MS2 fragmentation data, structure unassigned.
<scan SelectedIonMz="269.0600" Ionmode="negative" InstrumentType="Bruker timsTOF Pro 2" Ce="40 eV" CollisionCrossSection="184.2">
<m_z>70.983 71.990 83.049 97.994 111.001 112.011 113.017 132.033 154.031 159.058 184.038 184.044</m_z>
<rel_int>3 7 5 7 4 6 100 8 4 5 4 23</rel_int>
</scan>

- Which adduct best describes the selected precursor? [M-H]-
- Neutral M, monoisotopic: 270.0674
- Calculated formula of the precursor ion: C11H13N2O4S-
- Assign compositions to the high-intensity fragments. 113.017 C4H5N2S-; 112.011 C4H4N2S-; 111.001 C4H3N2S-; 83.049 C5H7O-
- The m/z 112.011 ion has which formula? C4H4N2S-
- Precursor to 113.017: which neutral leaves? C7H8O4
- What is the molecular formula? C11H14N2O4S
- double_bond_equivalents: 6
- Annotated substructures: carboxylic acid; amide; thiazole
- Structure, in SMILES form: O=C(O)c1csc(CNC(=O)C2CCCCO2)n1
